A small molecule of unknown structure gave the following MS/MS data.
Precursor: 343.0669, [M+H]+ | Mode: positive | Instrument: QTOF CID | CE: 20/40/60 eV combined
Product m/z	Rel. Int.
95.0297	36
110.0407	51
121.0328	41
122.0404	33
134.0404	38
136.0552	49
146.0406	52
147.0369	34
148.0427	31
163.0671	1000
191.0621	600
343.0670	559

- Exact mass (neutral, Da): 342.0587
- Report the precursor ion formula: C16H12FN4O2S+
- Determine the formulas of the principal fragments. 191.0621 C10H8FN2O+; 163.0671 C9H8FN2+; 147.0369 C8H4FN2+
- Peak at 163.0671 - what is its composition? C9H8FN2+
- Anyone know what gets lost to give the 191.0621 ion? C6H4N2OS
- Formula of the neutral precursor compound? C16H11FN4O2S
- RDB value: 13
- What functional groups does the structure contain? benzene ring, thiophene, pyrimidine, aryl fluoride
- SMILES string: Cn1c(=O)c(Cn2cnc3ccsc3c2=O)nc2cc(F)ccc21
